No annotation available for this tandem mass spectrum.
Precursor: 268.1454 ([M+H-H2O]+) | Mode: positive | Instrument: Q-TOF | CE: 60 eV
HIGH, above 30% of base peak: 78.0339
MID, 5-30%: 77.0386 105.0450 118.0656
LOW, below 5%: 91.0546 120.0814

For [M+H-H2O]+ the neutral molecule weighs 268.1454 + 17.0033 = 285.1487.
Mass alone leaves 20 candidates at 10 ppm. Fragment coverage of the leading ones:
C13H20FN3O3 -0.6 ppm, 100%
C14H24NO3P -2.4 ppm, 100%
C16H19N3O2 +3.4 ppm, 100%
Equal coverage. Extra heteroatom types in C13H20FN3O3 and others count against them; C16H19N3O2 stands (+3.4 ppm, RDBE 9).
Main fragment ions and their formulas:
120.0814 C8H10N+, loss of C8H8N2O
118.0656 C8H8N+, loss of C8H10N2O
105.0450 C6H5N2+, loss of C10H13NO
78.0339 C5H4N+, loss of C11H14N2O
77.0386 C6H5+, loss of C10H13N3O; phenyl
Output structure c1(C(C)N(C)c2cc(C(N)=O)ccn2)ccc(OC)cc1, formula C16H19N3O2.
